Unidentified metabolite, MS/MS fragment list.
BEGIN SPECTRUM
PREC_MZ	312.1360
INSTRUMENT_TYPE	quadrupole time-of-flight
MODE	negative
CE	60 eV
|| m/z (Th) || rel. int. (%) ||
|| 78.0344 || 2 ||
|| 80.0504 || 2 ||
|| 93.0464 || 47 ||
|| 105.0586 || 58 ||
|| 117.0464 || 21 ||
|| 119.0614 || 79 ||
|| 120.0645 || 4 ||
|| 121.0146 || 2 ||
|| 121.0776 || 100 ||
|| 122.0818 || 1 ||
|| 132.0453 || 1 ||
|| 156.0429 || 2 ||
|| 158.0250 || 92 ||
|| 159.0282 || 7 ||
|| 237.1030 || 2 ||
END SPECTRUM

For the [M-H]- case the neutral comes to 312.1360 + 1.0073 = 313.1433 Da.
Against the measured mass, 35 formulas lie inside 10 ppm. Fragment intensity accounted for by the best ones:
C10H19N9OS -0.2 ppm, 100%
C17H19N3O3 +2.0 ppm, 97%
C11H20N7O2P +5.3 ppm, 98%
C10H16FN9O2 +7.0 ppm, 98%
C12H17F2N7O -9.5 ppm, 98%
Parsimony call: C17H19N3O3 (+2.0 ppm, RDBE 10) beats C10H19N9OS, which covers the fragments equally but needs more heteroatom kinds.
MS2 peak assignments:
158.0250 C9H4NO2-, loss of C8H14N2O
121.0776 C7H9N2-, loss of C10H9NO3
119.0614 C7H7N2-, loss of C10H11NO3
117.0464 C7H5N2-, loss of C10H13NO3
105.0586 C7H7N-, loss of C10H11N2O3
93.0464 C5H5N2-, loss of C12H13NO3
Substructure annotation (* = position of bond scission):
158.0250 *C(=O)Cc1cccc(NC(*)=O)c1
121.0776 *c1[nH]nc2c1CCCC2
119.0614 *c1[nH]nc2c1CCCC2
105.0586 *Cc1cccc(N*)c1
Conclusion: methyl 2-[3-(4,5,6,7-tetrahydro-2H-indazole-3-amido)phenyl]acetate, C17H19N3O3, C1CCc2c(n[nH]c2C(=O)Nc2cccc(CC(=O)OC)c2)C1.
